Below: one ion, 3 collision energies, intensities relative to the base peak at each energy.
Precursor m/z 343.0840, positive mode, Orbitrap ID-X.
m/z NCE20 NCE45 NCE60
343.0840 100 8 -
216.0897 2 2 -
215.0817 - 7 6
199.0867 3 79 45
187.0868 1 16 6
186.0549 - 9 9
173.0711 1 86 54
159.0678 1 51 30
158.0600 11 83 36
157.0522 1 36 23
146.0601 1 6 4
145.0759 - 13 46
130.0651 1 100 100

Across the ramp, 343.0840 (C18H16ClN2O3+) is the base peak at the low end and 130.0651 (C9H8N+) at the high end.
- What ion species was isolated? [M+H]+
- Molecular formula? C18H15ClN2O3
- Canonical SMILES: O=C(COc1ccc(Cl)cc1)NCc1cccnc1-c1ccco1
